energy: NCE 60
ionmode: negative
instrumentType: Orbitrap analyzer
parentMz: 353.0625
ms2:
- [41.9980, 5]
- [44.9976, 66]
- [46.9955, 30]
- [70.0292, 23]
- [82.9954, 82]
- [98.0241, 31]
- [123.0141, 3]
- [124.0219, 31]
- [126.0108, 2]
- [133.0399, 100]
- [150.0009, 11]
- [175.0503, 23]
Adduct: [M+HCOO]-
Candidate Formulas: C15H17O3PS (+2.3 ppm), C14H16N2O2S2 (-3.3 ppm), C8H15F3N2O5S (-3.5 ppm), C10H13FN2O8 (-4.2 ppm), C11H18Cl2N4S (+4.5 ppm); 36 CHNOPSFCl formulas within 5 ppm
Formula: C14H16N2O2S2
Precursor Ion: C15H17N2O4S2-
Fragments: 133.0399 C7H5N2O-, 98.0241 C4H4NO2-, 82.9954 C4H3S-
Diagnostic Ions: 41.9980 = cyanate
Smiles: CSc1ncccc1C(=O)NCC(C)(O)c1cccs1
